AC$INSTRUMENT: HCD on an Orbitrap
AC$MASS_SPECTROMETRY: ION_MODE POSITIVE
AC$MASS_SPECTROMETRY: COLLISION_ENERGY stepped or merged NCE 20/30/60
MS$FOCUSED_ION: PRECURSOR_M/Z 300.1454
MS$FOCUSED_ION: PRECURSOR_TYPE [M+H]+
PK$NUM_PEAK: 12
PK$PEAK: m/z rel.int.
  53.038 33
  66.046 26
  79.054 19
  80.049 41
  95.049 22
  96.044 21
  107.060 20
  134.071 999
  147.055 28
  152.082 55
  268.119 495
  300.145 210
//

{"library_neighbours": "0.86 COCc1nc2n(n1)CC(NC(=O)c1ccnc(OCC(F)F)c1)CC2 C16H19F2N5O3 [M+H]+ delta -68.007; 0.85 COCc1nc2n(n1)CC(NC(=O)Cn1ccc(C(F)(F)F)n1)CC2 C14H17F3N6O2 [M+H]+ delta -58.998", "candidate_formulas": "C15H17N5O2 (-0.3 ppm), C10H17F4N5O (+4.0 ppm), C12H18FN5O3 (-4.2 ppm), C12H23F2NO3S (+4.9 ppm); 13 CHNOPSFCl formulas within 5 ppm", "formula": "C15H17N5O2", "fragments": "268.119 C14H14N5O+, 152.082 C7H10N3O+, 134.071 C7H8N3+, 53.038 C4H5+", "rdbe": "10", "smiles": "COCc1nc2n(n1)CC(Nc1nc3ccccc3o1)CC2"}
